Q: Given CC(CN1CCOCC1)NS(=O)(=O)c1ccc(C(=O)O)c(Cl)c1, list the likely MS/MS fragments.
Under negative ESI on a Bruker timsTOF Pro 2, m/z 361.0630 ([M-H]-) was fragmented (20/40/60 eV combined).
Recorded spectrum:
361.062 100
317.072 69
281.096 89
226.018 14
217.981 3
216.973 4
189.950 26
138.985 3
CCS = 179.2
